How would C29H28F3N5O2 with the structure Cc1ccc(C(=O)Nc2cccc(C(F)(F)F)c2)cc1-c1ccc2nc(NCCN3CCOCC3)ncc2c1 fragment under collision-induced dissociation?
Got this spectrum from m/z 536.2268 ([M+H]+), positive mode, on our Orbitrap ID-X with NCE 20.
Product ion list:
High, > 30 %: m/z 449.1602 / 536.2281
Mid, 5–30 %: m/z 114.0912 / 119.0854
